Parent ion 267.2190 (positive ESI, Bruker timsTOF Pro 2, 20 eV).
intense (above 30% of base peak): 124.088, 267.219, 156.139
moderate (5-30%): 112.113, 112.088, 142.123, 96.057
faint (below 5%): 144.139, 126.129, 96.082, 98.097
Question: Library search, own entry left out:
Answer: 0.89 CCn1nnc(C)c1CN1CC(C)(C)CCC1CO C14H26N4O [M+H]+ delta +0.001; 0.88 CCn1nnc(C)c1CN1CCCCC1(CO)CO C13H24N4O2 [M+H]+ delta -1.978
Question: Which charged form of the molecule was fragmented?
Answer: [M+H]+
Question: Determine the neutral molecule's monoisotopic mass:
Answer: 266.2107
Question: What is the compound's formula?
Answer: C14H26N4O
Question: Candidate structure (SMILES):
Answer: CCn1nnc(C)c1CN1C(C)CCCC1CCO
